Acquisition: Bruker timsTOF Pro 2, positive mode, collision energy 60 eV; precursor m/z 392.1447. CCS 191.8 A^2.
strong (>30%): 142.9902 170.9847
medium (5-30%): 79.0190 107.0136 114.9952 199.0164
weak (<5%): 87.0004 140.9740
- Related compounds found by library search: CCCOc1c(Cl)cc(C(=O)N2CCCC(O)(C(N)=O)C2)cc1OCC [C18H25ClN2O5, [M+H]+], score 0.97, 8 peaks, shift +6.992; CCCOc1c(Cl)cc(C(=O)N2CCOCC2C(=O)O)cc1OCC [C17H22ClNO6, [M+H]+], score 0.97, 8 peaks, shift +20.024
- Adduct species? [M+H]+
- Formulas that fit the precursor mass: C21H26ClNO2S (+0.4 ppm), C14H17F4N7O2 (-1.4 ppm), C17H16F3N7O (+1.5 ppm), C18H24ClF2NO4 (+3.1 ppm), C10H27FN7O2PS2 (-3.9 ppm); 121 CHNOPSFCl formulas within 10 ppm
- Give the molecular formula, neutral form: C18H24ClF2NO4
- Any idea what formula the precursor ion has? C18H25ClF2NO4+
- Can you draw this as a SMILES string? CCCOc1c(Cl)cc(C(=O)N2CCOCC2CC(F)F)cc1OCC
